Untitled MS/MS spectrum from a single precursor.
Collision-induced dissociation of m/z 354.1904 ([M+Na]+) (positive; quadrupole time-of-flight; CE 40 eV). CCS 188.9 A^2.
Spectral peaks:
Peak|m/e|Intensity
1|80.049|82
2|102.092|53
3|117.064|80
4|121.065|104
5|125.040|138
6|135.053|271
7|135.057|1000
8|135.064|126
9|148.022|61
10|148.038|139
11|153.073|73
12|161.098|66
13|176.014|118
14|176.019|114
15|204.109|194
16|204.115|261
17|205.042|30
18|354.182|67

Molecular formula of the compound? C17H25N5O2. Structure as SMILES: CCc1nnc(CC2CCC(NC(=O)c3c(C)nn(C)c3C)C2)o1.
